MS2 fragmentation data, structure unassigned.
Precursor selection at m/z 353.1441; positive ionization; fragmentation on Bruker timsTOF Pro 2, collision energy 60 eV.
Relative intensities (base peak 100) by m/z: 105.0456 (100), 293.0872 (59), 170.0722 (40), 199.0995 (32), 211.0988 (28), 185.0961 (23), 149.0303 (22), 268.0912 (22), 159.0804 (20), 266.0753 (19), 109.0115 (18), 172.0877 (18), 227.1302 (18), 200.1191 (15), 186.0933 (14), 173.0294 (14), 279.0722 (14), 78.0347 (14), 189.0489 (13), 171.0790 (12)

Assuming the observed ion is [M+H]+, M is 353.1441 - 1.0073 = 352.1368 Da.
Formula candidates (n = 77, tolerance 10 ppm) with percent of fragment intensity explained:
C19H20N4OS +3.0 ppm, 100%
C11H16N10O4 +3.5 ppm, 91%
C9H18F2N10OS +4.1 ppm, 100%
Candidate C19H20N4OS preferred (+3.0 ppm, RDBE 12); candidates such as C9H18F2N10OS achieve the same coverage only with more heteroatom kinds.
Interpreting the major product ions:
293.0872 C16H13N4S+, loss of C3H8O
279.0722 C15H11N4S+, loss of C4H10O
227.1302 C13H15N4+, loss of C6H6OS
211.0988 C12H11N4+, loss of C7H10OS
172.0877 C10H10N3+, loss of C9H11NOS
170.0722 C10H8N3+, loss of C9H13NOS
149.0303 C8H7NS+, loss of C11H14N3O
109.0115 C6H5S+, loss of C13H16N4O
105.0456 C6H5N2+, loss of C13H16N2OS
Structure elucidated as s1ccc(C2CN(c3cc(C)nc(-c4ccccn4)n3)CC(C)O2)c1; its formula is C19H20N4OS.
